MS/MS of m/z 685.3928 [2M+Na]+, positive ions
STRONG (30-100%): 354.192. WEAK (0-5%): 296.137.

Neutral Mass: 331.2008
Formula: C17H25N5O2
Precursor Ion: C34H50N10NaO4+
Instrument: Bruker timsTOF Pro 2
Collision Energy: 60 eV
Ccs: 242.7
